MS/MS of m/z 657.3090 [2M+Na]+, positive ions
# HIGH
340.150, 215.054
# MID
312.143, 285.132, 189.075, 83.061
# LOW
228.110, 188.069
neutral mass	317.1600
formula	C14H19N7O2
fragments	340.150 C14H19N7NaO2+, 189.075 C7H10N4NaO+, 83.061 C4H7N2+
smiles	Cc1nc(Cn2nnc(NC(=O)NC3CC=CCC3)c2C)no1
name	1-(cyclohex-3-en-1-yl)-3-{5-methyl-1-[(5-methyl-1,2,4-oxadiazol-3-yl)methyl]-1H-1,2,3-triazol-4-yl}urea
instrument	Bruker timsTOF Pro 2
collision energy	40 eV
ccs	257.4
